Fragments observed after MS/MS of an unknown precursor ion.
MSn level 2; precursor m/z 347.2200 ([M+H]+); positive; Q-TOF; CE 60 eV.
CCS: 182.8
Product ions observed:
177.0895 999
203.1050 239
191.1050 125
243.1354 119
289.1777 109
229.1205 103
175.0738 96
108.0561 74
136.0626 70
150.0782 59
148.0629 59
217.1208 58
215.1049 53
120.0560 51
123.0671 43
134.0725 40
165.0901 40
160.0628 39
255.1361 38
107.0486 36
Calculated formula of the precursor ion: C17H27N6O2+
Annotated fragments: 289.1777 C14H21N6O+; 243.1354 C12H15N6+; 203.1050 C9H11N6+; 191.1050 C8H11N6+; 177.0895 C7H9N6+
Give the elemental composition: C17H26N6O2
Calc. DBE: 8
Propose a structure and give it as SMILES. COCCn1c(-c2ccnn2C)nnc1N1CCC2(CCCOC2)C1
